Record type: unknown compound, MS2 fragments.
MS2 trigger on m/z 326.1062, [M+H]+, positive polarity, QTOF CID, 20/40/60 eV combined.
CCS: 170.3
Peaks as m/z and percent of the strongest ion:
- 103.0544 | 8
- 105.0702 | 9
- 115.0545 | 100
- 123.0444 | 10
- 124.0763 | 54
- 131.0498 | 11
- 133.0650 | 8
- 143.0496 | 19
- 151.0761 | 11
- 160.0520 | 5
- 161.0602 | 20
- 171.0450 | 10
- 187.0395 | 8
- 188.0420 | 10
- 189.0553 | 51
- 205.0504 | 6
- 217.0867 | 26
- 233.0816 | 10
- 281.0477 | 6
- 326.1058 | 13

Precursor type [M+H]+; M(neutral) = 326.1062 - 1.0073 = 325.0989 Da.
Formula: C15H19NO5S, +1.6 ppm, RDBE 7 (one of 58 candidates at 10 ppm).
Fragment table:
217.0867 C13H13O3+, loss of C2H7NO2S
189.0553 C11H9O3+, loss of C4H11NO2S
161.0602 C10H9O2+, loss of C5H11NO3S
143.0496 C10H7O+, loss of C5H13NO4S
131.0498 C9H7O+, loss of C6H13NO4S
Q: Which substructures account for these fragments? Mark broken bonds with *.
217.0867 *c1ccc(COc2ccccc2OCC)o1
189.0553 *Oc1ccccc1OCc1ccc(*)o1
With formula C15H19NO5S, the structure that explains the spectrum is CCOc1ccccc1OCc1ccc(S(=O)(=O)N(C)C)o1.
